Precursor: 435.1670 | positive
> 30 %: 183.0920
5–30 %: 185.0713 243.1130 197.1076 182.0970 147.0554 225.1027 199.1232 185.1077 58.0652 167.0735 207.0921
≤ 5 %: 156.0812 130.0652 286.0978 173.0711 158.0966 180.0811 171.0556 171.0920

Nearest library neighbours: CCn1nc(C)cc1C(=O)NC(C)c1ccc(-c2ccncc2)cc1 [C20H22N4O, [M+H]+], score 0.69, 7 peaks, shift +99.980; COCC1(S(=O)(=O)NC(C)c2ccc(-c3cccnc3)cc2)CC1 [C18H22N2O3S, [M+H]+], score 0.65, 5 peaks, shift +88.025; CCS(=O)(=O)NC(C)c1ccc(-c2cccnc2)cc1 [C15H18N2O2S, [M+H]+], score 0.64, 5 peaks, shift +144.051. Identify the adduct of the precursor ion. [M+H]+. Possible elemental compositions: C23H22N4O5 (+1.6 ppm), C19H29F2N2O3PS (-1.7 ppm), C16H30F3N2O4PS (-4.3 ppm); 99 CHNOPSFCl formulas within 5 ppm. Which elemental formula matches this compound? C23H22N4O5. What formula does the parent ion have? C23H23N4O5+. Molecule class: Benzodiazines. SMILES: c12ccccc1C(O)(CC(C(=O)O)n1cnc3ccccc3c1=O)C1NC(C)(C)C(=O)N21. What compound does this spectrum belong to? Tryptoquivaline Q. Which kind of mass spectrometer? Orbitrap ID-X. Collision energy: NCE 60%.
